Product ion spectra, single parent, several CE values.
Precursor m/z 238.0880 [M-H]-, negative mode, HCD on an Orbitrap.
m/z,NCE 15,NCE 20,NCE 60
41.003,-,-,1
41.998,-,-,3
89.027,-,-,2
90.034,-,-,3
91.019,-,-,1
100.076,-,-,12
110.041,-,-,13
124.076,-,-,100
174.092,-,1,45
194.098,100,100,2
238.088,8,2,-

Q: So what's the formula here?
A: C12H14FNO3
Q: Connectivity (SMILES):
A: CC(C)(C)C(=O)Nc1ccc(F)c(C(=O)O)c1
Q: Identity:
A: 5-(2,2-dimethylpropanamido)-2-fluorobenzoic acid
